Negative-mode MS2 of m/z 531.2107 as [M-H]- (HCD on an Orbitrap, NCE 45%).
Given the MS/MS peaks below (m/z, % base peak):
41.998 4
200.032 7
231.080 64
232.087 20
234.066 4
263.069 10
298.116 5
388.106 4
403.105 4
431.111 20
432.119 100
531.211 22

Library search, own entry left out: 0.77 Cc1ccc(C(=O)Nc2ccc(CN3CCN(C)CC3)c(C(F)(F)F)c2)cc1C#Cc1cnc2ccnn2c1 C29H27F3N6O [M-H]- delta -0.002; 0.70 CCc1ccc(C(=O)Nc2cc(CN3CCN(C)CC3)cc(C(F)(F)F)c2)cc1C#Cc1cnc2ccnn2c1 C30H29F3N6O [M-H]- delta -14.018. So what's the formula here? C29H27F3N6O. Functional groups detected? amide, tertiary amine, benzene ring, pyridine, piperazine, pyrazole, trifluoromethyl. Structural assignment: c1c(C(=O)Nc2ccc(CN3CCN(C)CC3)c(C(F)(F)F)c2)ccc(C)c1C#Cc1cnc2[nH]ncc2c1.
